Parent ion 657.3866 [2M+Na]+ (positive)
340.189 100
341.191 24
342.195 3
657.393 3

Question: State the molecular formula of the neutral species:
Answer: C19H27NO3
Question: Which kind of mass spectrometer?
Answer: Bruker timsTOF Pro 2
Question: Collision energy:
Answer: 20 eV
Question: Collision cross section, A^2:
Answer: 256.2
